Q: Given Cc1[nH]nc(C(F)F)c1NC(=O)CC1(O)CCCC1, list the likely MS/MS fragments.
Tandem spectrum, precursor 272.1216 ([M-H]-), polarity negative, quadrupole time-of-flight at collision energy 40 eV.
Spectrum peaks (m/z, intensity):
Major, above 30% of base peak:
148.0518 [C7H6N3O-]; 133.0279; 126.0467 [C5H5FN3-]; 120.0449
Moderate, 5-30%:
214.0986 [C12H12N3O-]; 107.0238 [C5H3N2O-]; 94.0287 [C5H4NO-]; 92.0495
CCS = 180.4
